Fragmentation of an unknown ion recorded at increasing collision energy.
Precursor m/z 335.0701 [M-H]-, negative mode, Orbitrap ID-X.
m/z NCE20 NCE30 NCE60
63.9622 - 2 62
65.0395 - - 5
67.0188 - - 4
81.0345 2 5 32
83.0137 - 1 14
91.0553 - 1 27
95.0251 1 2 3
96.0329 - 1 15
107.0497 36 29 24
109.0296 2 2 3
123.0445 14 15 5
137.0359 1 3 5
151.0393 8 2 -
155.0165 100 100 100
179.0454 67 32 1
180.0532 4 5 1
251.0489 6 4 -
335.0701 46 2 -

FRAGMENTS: 179.0454 C8H7N2O3-, 155.0165 C7H7O2S-, 123.0445 C7H7O2-, 107.0497 C7H7O-, 91.0553 C7H7-, 81.0345 C5H5O-, 63.9622 O2S-
FORMULA: C15H16N2O5S
SMILES: CC(=O)c1c(NNS(=O)(=O)c2ccc(C)cc2)oc(C)cc1=O
